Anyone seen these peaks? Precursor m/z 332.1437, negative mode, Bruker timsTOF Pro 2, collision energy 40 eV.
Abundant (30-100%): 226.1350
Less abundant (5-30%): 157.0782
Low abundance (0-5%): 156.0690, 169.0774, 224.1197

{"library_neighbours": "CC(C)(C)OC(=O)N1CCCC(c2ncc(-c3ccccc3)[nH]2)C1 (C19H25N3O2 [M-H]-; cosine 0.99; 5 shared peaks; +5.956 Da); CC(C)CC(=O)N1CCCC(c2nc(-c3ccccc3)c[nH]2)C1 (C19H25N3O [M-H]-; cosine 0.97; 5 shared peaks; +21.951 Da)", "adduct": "[M-H]-", "formula": "C17H23N3O2S", "groups": "sulfonamide, benzene ring, piperidine, imidazole", "smiles": "CCCS(=O)(=O)N1CCCC(c2nc(-c3ccccc3)c[nH]2)C1"}
